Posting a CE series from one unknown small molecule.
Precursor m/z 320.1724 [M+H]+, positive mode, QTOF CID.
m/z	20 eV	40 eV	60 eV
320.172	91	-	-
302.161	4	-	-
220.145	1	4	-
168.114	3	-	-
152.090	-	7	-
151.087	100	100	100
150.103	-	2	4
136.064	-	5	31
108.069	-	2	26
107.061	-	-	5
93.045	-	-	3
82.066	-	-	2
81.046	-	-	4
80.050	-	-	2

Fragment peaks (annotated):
151.087 C8H11N2O+; 108.069 C6H8N2+
So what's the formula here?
C15H21N5O3
Propose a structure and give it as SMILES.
CC(C)c1cc(C(=O)NC2COCC2Oc2cn[nH]c2)nn1C
